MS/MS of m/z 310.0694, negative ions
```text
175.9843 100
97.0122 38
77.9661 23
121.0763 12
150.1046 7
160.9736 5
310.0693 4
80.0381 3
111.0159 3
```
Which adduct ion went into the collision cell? [M-H]-
Formulas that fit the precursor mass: C13H9N7O3 (0.0 ppm), C13H17N3O2S2 (+1.5 ppm), C8H18ClN7S2 (+4.2 ppm); 59 CHNOPSFCl formulas within 10 ppm
MolecularFormula: C13H17N3O2S2
Note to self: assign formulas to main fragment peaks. 175.9843 C5H6NO2S2-, 150.1046 C8H12N3-, 121.0763 C7H9N2-, 97.0122 C5H5S-, 77.9661 NO2S-
Moieties: sulfonamide; thiophene; imidazole
SMILES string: Cc1ccc(S(=O)(=O)NCC2CCn3ccnc3C2)s1
Instrument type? Bruker timsTOF Pro 2
CE: 40 eV
CCS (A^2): 173.8
